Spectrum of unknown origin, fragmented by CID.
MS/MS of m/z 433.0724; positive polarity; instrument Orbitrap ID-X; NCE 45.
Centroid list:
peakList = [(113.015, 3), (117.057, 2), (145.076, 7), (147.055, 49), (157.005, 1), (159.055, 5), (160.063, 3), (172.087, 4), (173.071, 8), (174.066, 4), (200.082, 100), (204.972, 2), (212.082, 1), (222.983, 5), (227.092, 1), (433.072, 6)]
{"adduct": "[M+H]+", "neutral_mass": "432.0659", "precursor_ion": "C19H18ClN4O4S+", "fragments": "200.082 C11H10N3O+; 174.066 C9H8N3O+; 172.087 C10H10N3+", "formula": "C19H17ClN4O4S", "rdbe": "13", "groups": "methoxy; sulfonamide; benzene ring; pyridine; aryl chloride", "smiles": "COc1ccc(Cl)cc1S(=O)(=O)N1CC(n2nc(-c3ccncc3)ccc2=O)C1"}
